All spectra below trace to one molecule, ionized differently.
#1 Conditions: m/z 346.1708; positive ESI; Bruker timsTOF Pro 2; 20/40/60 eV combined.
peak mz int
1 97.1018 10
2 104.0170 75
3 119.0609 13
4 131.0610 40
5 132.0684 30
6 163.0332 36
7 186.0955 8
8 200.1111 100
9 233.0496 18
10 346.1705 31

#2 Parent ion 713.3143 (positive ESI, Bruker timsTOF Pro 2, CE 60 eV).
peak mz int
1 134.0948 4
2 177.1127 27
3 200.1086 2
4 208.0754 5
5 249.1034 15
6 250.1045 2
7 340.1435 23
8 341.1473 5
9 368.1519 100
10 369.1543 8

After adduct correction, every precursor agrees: 345.1635 from 346.1708 as [M+H]+; 345.1625 from 713.3143 as [2M+Na]+.
Best-fit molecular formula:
C17H23N5OS
Annotate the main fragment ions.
from the [M+H]+ precursor, 233.0496 C10H9N4OS+; 200.1111 C10H18NOS+; 186.0955 C9H16NOS+; 104.0170 C3H6NOS+; 97.1018 C7H13+
Structure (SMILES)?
CC1CCC(NC(=O)CSCc2nnnn2-c2ccccc2)CC1
